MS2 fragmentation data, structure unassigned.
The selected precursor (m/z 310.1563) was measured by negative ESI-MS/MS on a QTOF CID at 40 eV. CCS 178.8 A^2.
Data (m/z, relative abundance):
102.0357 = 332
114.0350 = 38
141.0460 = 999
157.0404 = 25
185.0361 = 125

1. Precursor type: [M-H]-
2. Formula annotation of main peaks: 185.0361 C10H5N2O2-; 141.0460 C9H5N2-; 114.0350 C8H4N-; 102.0357 C7H4N-
3. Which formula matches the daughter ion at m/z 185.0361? C10H5N2O2-
4. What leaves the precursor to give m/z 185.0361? C8H15N
5. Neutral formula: C18H21N3O2
6. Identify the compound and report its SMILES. N#Cc1ccc(C(=O)NCC(=O)N(C2CCCC2)C2CC2)cc1
